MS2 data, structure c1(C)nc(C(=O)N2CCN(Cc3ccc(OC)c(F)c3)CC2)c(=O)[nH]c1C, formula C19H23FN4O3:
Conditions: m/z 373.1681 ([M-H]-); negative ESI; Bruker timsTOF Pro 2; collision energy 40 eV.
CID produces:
S, >30%: m/z 136.065 373.168
M, 5-30%: m/z 124.034 136.021 149.036 164.051 178.098 194.093
Ion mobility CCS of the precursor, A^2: 267.5
